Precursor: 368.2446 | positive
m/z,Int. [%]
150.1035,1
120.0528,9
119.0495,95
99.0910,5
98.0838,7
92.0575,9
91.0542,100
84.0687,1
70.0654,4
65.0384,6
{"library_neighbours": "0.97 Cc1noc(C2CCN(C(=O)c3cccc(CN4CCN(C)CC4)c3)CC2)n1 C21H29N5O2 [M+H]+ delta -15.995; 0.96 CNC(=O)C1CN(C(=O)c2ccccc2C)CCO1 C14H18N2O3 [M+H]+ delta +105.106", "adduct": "[M+H]+", "candidate_formulas": "C21H29N5O (+0.3 ppm), C18H38FNOS2 (-1.5 ppm), C19H34N3O2P (-4.2 ppm), C18H35F2NO2S (+4.5 ppm), C19H39Cl2NO (-9.7 ppm); 23 CHNOPSFCl formulas within 10 ppm", "formula": "C21H29N5O", "fragments": "119.0495 C8H7O+; 98.0838 C5H10N2+; 91.0542 C7H7+", "smiles": "CN1CCN(Cc2cccc(C(=O)N3CCCC(c4ccn[nH]4)C3)c2)CC1", "instrument": "Bruker timsTOF Pro 2", "collision_energy": "60 eV", "ccs": "182.8"}
